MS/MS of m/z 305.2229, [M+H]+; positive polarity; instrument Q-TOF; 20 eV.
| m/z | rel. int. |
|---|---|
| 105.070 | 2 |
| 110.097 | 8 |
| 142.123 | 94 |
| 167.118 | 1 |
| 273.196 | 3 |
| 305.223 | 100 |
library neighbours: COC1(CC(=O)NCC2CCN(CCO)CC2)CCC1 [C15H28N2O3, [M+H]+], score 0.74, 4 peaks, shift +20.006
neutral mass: 304.2151
formula: C18H28N2O2
fragments: 273.196 C17H25N2O+, 142.123 C8H16NO+, 110.097 C7H12N+
neutral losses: CH4O (methanol) to 273.196
smiles: C1CCN(CC(=O)N(C)Cc2ccccc2C)CCC1OC
